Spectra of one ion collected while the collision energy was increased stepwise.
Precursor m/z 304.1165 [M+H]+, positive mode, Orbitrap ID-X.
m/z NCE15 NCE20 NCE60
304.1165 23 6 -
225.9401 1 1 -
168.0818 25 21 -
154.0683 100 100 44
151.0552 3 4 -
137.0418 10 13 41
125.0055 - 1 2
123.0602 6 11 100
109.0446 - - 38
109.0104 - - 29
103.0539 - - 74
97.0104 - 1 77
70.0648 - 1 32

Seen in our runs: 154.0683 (C8H12NS+) tops the low-energy scan, 123.0602 (C8H8F+) tops the high-energy scan.
- Which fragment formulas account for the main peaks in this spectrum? 168.0818 C9H11FNO+; 154.0683 C8H12NS+; 137.0418 C8H9S+; 123.0602 C8H8F+; 109.0446 C7H6F+; 109.0104 C6H5S+; 103.0539 C8H7+; 97.0104 C5H5S+
- What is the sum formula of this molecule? C17H18FNOS
- SMILES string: O=C(CCc1ccccc1F)NCC1(c2ccsc2)CC1
